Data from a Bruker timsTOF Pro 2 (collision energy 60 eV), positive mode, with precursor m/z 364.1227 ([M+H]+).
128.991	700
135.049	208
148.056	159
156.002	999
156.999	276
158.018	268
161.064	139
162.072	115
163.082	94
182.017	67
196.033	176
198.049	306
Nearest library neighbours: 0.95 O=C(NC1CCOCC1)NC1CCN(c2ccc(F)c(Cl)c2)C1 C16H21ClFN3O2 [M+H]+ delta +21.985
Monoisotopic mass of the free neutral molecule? 363.1150
Q: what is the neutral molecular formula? C18H19ClFN3O2
Main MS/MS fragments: 198.049 C10H10ClFN+, 158.018 C7H6ClFN+, 156.002 C7H4ClFN+, 135.049 C8H6FN+, 128.991 C6H3ClF+
Substructures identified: amide; aniline nitrogen; benzene ring; pyrrolidine; aryl fluoride; aryl chloride
Predicted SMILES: O=C(NC1CCN(c2ccc(F)c(Cl)c2)C1)c1onc2c1CCCC2
